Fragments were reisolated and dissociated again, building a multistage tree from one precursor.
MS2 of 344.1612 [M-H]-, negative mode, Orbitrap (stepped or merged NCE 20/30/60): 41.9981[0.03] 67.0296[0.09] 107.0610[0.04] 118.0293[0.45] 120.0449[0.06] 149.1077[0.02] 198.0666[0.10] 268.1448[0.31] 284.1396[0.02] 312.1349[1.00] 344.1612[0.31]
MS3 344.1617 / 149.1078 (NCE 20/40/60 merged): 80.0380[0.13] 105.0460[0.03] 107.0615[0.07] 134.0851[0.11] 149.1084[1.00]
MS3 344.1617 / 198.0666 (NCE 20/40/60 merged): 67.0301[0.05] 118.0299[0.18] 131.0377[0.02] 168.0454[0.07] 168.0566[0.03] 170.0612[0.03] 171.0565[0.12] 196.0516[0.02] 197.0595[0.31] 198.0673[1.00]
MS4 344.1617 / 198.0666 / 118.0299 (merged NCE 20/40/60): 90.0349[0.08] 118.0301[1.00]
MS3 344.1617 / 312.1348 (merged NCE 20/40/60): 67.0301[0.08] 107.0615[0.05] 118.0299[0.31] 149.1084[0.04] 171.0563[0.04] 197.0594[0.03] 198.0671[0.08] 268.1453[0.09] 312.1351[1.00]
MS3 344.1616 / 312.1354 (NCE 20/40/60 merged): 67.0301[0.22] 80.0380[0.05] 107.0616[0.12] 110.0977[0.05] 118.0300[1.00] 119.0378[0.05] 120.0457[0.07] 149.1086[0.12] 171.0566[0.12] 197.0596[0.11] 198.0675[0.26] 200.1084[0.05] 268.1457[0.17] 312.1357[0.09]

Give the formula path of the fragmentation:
C18H22N3O4-, minus C9H9NO4 gives C9H13N2-
C18H22N3O4-, minus C7H14O3 gives C11H8N3O-, minus C4H4N2 gives C7H4NO-
C18H22N3O4-, minus CH4O gives C17H18N3O3-
C18H22N3O4-, minus CH4O gives C17H18N3O3-
Formula: C18H23N3O4
Smiles: CCC(CC)n1nccc1C(=O)NC(C(=O)OC)c1cccc(O)c1
